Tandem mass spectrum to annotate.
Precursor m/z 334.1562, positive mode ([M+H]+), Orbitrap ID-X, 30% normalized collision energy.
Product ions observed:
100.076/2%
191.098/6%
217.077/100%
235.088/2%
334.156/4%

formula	C17H20FN3O3
smiles	CCc1c(C(=O)NCC(C)CC(=O)O)cnn1-c1ccc(F)cc1
